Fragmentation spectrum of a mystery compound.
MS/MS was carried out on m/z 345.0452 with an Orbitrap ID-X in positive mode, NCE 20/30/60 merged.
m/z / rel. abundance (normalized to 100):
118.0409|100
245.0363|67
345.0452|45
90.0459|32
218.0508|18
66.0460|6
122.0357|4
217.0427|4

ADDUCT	[M+H]+
FORMULA	C17H13ClN2O2S
SMILES	O=C(Nc1nccs1)c1ccc(COc2ccc(Cl)cc2)cc1
